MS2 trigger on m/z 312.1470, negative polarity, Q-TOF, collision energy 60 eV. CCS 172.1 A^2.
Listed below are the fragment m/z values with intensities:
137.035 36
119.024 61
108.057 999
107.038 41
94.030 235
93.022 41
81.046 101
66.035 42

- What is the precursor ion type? [M-H]-
- Assigned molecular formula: C16H19N5O2
- What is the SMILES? O=C(c1ncccc1O)N1CCCC1Cn1cc(C2CC2)nn1
- Compound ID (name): 2-[(2S)-2-[(4-cyclopropyl-1H-1,2,3-triazol-1-yl)methyl]pyrrolidine-1-carbonyl]pyridin-3-ol
